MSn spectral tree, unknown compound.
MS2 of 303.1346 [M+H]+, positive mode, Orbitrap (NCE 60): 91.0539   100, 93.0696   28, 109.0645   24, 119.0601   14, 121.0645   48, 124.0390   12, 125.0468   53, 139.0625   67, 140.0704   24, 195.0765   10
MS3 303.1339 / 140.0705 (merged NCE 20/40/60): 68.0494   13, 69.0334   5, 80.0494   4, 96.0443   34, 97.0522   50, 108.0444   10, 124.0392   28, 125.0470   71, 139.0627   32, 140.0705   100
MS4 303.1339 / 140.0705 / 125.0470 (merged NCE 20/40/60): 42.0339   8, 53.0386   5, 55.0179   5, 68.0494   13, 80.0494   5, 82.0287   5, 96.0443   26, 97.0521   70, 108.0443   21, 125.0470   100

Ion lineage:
C16H19N2O4+, minus C9H9NO2 gives C7H10NO2+, minus CH3 gives C6H7NO2+
Formula: C16H18N2O4
Smiles: COc1ccccc1CNC(=O)c1cc(=O)c(OC)cn1C
